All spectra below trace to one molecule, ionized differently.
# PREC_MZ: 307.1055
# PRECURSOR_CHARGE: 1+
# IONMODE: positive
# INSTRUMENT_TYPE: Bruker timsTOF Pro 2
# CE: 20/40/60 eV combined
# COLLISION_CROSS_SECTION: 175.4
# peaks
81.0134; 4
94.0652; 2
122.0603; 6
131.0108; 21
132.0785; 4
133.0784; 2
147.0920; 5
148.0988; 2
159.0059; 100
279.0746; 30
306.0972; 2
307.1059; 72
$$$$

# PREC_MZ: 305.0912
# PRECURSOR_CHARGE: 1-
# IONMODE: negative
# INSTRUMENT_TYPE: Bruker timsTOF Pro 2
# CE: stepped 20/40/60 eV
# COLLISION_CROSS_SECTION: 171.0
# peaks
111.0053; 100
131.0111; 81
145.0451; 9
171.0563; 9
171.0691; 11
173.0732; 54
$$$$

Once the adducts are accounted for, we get 306.0982 from 307.1055 as [M+H]+; 306.0985 from 305.0912 as [M-H]-.
formula: C16H13F3N2O
fragments: from the [M+H]+ precursor, 279.0746 C14H10F3N2O+, 159.0059 C7H2F3O+, 147.0920 C9H11N2+, 131.0108 C6H2F3+
smiles: O=C(Nc1ccc2c(c1)CCCN2)c1ccc(F)c(F)c1F
